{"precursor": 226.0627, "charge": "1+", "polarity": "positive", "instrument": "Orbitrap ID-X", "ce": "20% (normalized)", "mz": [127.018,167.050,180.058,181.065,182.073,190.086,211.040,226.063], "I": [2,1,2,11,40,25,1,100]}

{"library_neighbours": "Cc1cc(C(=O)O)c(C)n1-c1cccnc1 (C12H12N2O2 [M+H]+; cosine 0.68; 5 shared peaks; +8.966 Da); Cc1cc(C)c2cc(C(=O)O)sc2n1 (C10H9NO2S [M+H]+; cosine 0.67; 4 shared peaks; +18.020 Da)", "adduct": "[M+H]+", "formula": "C11H12ClNO2", "smiles": "O=C(O)C1C(c2ccncc2Cl)C1(C)C"}
